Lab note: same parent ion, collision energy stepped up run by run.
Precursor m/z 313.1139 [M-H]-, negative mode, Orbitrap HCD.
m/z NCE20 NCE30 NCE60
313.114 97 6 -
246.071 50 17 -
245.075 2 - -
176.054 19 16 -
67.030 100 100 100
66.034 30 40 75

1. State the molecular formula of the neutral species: C16H18N4OS
2. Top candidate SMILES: O=C(CC(c1ccsc1)n1cccc1)NCCn1cccn1
